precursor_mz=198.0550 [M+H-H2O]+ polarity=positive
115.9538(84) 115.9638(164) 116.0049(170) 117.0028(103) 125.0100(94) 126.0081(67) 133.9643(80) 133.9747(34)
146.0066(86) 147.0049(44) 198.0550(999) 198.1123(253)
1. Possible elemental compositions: C12H9NO3 (+0.2 ppm), C10H11F2NS (+1.2 ppm), C5H15ClN3O2P (-3.5 ppm), C6H15Cl2N3O (-4.3 ppm); 6 CHNOPSFCl formulas within 5 ppm
2. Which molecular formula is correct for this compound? C12H9NO3
3. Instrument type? Orbitrap ID-X
4. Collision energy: NCE 20%
